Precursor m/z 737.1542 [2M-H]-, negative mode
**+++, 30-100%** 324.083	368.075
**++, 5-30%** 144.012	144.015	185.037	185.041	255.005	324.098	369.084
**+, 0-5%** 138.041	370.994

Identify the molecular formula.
C15H19N3O4S2
Which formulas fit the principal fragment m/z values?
368.075 C15H18N3O4S2-, 144.012 C5H6NO2S-
Which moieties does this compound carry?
carboxylic acid, tertiary amine, sulfonamide, piperazine, thiophene
Propose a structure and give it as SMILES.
Cn1cc(S(=O)(=O)N2CCN(Cc3cccs3)CC2)cc1C(=O)O
MS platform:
Bruker timsTOF Pro 2
Collision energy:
stepped 20/40/60 eV
Collision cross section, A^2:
259.6
